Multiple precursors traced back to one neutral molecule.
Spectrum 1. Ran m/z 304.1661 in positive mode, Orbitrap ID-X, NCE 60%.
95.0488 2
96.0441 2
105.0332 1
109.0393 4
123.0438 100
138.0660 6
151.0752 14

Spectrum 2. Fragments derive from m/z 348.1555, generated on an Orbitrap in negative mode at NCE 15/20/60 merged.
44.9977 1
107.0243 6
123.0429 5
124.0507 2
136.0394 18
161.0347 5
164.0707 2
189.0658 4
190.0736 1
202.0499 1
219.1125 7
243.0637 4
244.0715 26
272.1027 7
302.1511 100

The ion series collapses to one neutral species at 303.1588 from 304.1661 as [M+H]+, 303.1573 from 348.1555 as [M+HCOO]-.
1. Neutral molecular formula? C16H21N3O3
2. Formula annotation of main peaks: from the [M+H]+ precursor, 151.0752 C9H11O2+, 138.0660 C6H8N3O+, 109.0393 C5H5N2O+
3. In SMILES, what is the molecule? C(Nc1nc(=O)cc(C)[nH]1)c1ccc(OCC)c(OCC)c1
